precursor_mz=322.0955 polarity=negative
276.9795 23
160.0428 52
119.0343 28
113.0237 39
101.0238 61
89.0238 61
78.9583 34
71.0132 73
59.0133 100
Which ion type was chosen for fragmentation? [M-H]-. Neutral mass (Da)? 323.1039. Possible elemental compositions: C12H22Cl2F3NO (-0.9 ppm), C8H14F5N5O3 (+3.4 ppm), C12H21NO7S (-3.4 ppm), C8H18ClN9OS (-4.9 ppm); 28 CHNOPSFCl formulas within 5 ppm. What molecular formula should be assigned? C12H21NO7S. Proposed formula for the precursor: C12H20NO7S-. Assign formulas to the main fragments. 160.0428 C6H10NO2S-, 101.0238 C4H5O3-, 89.0238 C3H5O3-, 71.0132 C3H3O2-, 59.0133 C2H3O2-. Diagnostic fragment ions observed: 113.0237 = hexuronic-acid or hexose ring fragment; 59.0133 = acetate or sugar cross-ring ion. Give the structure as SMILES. CSC=CC(=O)NCCOC1OC(CO)C(O)C(O)C1O. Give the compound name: Entadamide-a-beta-d-glucopyranoside. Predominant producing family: Fabaceae. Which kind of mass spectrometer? Orbitrap ID-X. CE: 30% (normalized).
